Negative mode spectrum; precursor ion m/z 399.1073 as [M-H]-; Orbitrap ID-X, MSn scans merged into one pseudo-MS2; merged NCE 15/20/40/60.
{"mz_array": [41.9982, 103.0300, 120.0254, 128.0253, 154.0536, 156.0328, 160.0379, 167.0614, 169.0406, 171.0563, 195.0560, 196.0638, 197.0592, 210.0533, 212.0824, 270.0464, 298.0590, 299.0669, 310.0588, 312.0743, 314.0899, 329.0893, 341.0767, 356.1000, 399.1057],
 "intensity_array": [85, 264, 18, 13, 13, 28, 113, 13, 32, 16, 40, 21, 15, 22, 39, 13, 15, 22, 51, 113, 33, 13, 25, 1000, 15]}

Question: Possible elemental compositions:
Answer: C20H15F3N4O2 (-0.3 ppm), C9H20F4N6O5S (-1.6 ppm), C17H24F4O2S2 (-2.0 ppm); 93 CHNOPSFCl formulas within 5 ppm
Question: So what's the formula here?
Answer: C20H15F3N4O2
Question: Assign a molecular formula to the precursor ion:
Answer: C20H14F3N4O2-
Question: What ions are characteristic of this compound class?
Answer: 41.9982 = cyanate
Question: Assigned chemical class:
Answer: Benzenoids > Benzene and substituted derivatives > Trifluoromethylbenzenes
Question: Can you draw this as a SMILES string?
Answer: CC(=O)C1=C(C)N(c2cccc(C(F)(F)F)c2)C(=O)NC1c1ccc(C#N)nc1
